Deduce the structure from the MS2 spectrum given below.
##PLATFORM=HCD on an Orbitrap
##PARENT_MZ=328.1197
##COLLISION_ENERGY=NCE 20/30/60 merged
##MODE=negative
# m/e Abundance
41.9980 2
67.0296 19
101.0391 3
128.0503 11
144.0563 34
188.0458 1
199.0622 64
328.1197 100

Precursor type [M-H]-; M(neutral) = 328.1197 + 1.0073 = 329.1270 Da.
Formula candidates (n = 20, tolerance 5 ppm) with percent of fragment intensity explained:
C19H15N5O -2.1 ppm, 99%
C11H17ClFN9 -3.0 ppm, 98%
C10H23N3O7S +4.0 ppm, 63%
The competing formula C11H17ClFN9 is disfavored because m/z 41.9980, explained by C19H15N5O as CNO-, is not a subformula ion of it.
C19H15N5O accounts for the largest share of fragment intensity and is selected (-2.1 ppm, RDBE 15).
Taking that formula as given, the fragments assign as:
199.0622 C10H7N4O-, loss of C9H7N
144.0563 C8H6N3-, loss of C11H8N2O
128.0503 C9H6N-, loss of C10H8N4O
67.0296 C3H3N2-, loss of C16H11N3O
Which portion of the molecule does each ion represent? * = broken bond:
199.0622 *C(=O)NCc1ccnc(-n2ccnc2)c1
144.0563 *c1ccnc(-n2ccnc2)c1
128.0503 *c1cncc2ccccc12
67.0296 *n1ccnc1
In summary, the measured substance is c1c(CNC(=O)c2cncc3ccccc23)ccnc1-n1ccnc1, of composition C19H15N5O.
